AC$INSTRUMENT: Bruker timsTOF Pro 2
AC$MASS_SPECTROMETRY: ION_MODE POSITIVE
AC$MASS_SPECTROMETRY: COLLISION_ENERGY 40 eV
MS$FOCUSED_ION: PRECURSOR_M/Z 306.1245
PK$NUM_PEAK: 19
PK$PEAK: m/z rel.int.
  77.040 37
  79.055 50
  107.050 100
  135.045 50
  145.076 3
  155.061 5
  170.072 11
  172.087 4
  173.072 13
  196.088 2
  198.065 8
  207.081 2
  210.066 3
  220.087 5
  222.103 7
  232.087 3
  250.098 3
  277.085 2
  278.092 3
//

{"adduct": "[M+H]+", "neutral_mass": "305.1164", "precursor_ion": "C18H16N3O2+", "fragments": "170.072 C10H8N3+, 135.045 C8H7O2+, 107.050 C7H7O+, 79.055 C6H7+, 77.040 C6H5+", "diagnostic_ions": "77.040 = phenyl", "formula": "C18H15N3O2", "rdbe": "13", "groups": "amide; benzene ring; furan; pyrimidine", "smiles": "O=C(Nc1ccc(-c2ncccn2)cc1)c1ccoc1C1CC1"}
